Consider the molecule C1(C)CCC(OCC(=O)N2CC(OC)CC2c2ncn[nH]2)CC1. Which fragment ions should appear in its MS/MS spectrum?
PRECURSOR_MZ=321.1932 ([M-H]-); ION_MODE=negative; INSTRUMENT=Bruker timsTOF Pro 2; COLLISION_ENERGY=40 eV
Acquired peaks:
118.038 | 100
133.053 | 35 (C6H5N4-)
120.083 | 7 (C8H10N-)
24.000 | 3 (C2-)
Ion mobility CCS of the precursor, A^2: 190.8
